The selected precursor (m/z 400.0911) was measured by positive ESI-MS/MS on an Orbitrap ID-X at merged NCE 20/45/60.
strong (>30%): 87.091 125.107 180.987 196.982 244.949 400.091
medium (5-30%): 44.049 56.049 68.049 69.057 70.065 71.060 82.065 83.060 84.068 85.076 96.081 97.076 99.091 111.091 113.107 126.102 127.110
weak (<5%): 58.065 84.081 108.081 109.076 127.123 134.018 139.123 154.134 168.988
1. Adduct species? [M+H]+
2. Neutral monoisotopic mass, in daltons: 399.0842
3. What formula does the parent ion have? C17H23ClN3O2S2+
4. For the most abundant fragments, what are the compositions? 244.949 C9H6ClO2S2+; 180.987 C9H6ClS+; 125.107 C7H13N2+; 87.091 C4H11N2+; 70.065 C4H8N+; 69.057 C4H7N+; 68.049 C4H6N+; 44.049 C2H6N+
5. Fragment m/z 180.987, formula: C9H6ClS+
6. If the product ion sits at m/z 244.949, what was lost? C8H17N3
7. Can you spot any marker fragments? 70.065 = pyrrolinium (proline/pyrrolidine immonium)
8. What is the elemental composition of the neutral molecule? C17H22ClN3O2S2
9. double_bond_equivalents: 8
10. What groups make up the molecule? secondary amine, tertiary amine, sulfonamide, benzene ring, piperazine, pyrrolidine, thiophene
11. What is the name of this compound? 1-{1-[(5-chloro-2-methyl-1-benzothiophen-3-yl)sulfonyl]pyrrolidin-3-yl}piperazine
12. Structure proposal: Cc1sc2ccc(Cl)cc2c1S(=O)(=O)N1CCC(N2CCNCC2)C1
